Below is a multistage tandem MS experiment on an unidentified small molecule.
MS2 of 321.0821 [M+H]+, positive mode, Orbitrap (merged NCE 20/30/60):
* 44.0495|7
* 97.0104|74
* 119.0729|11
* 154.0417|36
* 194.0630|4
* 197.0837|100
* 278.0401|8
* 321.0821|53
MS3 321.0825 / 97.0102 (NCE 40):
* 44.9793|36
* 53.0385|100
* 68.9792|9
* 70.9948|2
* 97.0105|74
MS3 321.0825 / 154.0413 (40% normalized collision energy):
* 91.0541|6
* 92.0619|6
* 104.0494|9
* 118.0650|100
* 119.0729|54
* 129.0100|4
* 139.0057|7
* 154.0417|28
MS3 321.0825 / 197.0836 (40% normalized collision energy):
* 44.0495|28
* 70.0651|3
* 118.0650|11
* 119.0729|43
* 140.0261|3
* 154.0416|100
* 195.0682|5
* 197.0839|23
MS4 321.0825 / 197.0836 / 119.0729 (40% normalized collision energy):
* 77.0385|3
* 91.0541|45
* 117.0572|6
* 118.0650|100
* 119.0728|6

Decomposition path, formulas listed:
C16H18ClN2OS+, minus C11H13ClN2O gives C5H5S+
C16H18ClN2OS+, minus C8H9NOS gives C8H9ClN+
C16H18ClN2OS+, minus C6H4OS gives C10H14ClN2+, minus C2H5ClN gives C8H9N+
{"formula": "C16H17ClN2OS", "smiles": "O=C(Cc1cccs1)N1CCN(c2cccc(Cl)c2)CC1"}
